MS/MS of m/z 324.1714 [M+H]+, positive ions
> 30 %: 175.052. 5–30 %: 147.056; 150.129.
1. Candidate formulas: C12H21N9S (+0.2 ppm), C13H27Cl2N5 (-0.7 ppm), C19H21N3O2 (+2.3 ppm), C13H26ClN3O4 (+9.1 ppm), C16H22F5N (-9.6 ppm); 28 CHNOPSFCl formulas within 10 ppm
2. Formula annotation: C19H21N3O2
3. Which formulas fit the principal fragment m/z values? 175.052 C9H7N2O2+, 150.129 C10H16N+, 147.056 C8H7N2O+
4. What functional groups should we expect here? amide; nitrile; benzene ring; pyridine
5. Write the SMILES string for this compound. Cc1ccn(CC(=O)NCC(C)(C)c2ccccc2)c(=O)c1C#N
6. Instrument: Bruker timsTOF Pro 2
7. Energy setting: 20 eV
8. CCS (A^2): 179.3
